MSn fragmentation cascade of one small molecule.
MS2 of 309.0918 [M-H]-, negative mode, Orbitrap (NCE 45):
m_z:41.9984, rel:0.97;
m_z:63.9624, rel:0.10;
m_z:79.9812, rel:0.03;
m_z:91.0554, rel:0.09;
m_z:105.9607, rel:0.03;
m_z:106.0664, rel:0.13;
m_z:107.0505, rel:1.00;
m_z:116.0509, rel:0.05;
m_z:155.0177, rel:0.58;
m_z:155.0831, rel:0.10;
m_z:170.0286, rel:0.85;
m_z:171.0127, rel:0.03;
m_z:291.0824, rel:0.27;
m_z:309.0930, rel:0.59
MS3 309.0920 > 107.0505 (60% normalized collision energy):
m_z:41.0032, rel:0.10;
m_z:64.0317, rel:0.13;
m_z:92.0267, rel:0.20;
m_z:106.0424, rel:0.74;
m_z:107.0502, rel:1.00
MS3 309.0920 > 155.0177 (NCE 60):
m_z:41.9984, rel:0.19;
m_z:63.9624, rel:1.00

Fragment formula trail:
C14H17N2O4S- -(C7H10N2O2)-> C7H7O2S-
{"formula": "C14H18N2O4S", "smiles": "Cc1ccccc1S(=O)(=O)NC(=O)C1CCN(C)C(=O)C1"}
